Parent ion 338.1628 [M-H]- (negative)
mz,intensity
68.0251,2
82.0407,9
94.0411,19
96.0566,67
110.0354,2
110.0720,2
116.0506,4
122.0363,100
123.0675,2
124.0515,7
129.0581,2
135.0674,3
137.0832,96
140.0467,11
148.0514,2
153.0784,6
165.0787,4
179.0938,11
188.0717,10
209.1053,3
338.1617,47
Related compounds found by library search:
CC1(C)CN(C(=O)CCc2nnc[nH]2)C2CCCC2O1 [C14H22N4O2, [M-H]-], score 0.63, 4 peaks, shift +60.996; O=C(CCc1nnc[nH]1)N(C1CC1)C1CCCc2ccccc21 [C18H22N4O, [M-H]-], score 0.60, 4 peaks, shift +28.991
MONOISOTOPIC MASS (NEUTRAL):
339.1695
Formula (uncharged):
C18H21N5O2
Which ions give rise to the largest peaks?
179.0938 C8H11N4O-, 153.0784 C6H9N4O-, 137.0832 C6H9N4-, 124.0515 C5H6N3O-, 122.0363 C5H4N3O-, 96.0566 C4H6N3-, 94.0411 C4H4N3-, 82.0407 C3H4N3-
What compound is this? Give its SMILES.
Cn1ncnc1C1COCCN1C(=O)CCc1ccc2[nH]ccc2c1
Which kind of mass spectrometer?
Bruker timsTOF Pro 2
CE:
40 eV
CCS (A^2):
174.2
